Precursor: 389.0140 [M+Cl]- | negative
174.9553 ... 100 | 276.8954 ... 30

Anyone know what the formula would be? C15H15ClN2O4S
Functional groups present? amide; phenol; sulfonamide; benzene ring; aryl chloride
Predicted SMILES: Cc1cccc(C)c1NC(=O)c1cc(S(N)(=O)=O)c(Cl)cc1O
Which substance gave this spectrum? Xipamide
MS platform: Orbitrap ID-X
Which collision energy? 20% (normalized)
